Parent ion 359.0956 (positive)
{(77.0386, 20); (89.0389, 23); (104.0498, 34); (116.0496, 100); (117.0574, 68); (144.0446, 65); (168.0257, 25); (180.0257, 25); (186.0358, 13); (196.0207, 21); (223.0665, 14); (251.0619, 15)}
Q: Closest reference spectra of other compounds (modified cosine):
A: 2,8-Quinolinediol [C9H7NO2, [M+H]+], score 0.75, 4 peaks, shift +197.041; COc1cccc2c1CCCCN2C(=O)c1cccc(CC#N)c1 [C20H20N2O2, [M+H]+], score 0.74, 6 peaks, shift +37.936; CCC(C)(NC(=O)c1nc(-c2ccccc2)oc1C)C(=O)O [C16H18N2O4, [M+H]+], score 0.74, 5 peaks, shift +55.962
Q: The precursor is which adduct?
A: [M+H]+
Q: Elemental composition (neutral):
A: C17H12F2N4O3
Q: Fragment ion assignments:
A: 196.0207 C9H4F2NO2+; 186.0358 C8H6F2NO2+; 168.0257 C8H4F2NO+; 77.0386 C6H5+
Q: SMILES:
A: O=C(Nc1cc(C(=O)OC)c(F)cc1F)c1cn(-c2ccccc2)nn1
Q: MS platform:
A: Bruker timsTOF Pro 2
Q: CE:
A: 40 eV
Q: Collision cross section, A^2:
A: 180.6
